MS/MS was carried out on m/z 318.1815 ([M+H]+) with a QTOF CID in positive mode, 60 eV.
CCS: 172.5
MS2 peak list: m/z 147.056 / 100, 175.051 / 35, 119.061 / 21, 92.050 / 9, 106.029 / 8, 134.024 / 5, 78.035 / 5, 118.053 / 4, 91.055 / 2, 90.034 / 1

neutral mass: 317.1739
precursor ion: C17H24N3O3+
fragments: 175.051 C9H7N2O2+, 147.056 C8H7N2O+, 119.061 C7H7N2+, 92.050 C6H6N+, 78.035 C5H4N+
formula: C17H23N3O3
rdbe: 8
groups: amide; methoxy; furan; pyrazole
smiles: COCC1CCCCN(C(=O)c2cn(C)nc2-c2ccoc2)C1
